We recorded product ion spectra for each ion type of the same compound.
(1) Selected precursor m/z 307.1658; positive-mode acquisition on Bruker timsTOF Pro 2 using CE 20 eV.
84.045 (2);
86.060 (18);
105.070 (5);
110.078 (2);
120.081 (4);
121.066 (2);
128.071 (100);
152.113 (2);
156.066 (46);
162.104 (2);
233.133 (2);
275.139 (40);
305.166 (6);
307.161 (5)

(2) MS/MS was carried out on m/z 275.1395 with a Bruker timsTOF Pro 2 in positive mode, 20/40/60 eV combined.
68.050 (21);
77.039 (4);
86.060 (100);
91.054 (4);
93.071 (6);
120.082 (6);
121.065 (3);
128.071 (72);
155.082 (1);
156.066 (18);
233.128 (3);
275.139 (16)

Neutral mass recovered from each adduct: 306.1585 from 307.1658 as [M+H]+, 306.1584 from 275.1395 as [M+H-CH3OH]+.
formula: C16H22N2O4
fragments: from the [M+H-CH3OH]+ precursor, 156.066 C7H10NO3+; 128.071 C6H10NO2+; 93.071 C7H9+; 86.060 C4H8NO+; 68.050 C4H6N+
smiles: COCc1ccccc1CNC(=O)C1CC(O)CN1C(C)=O
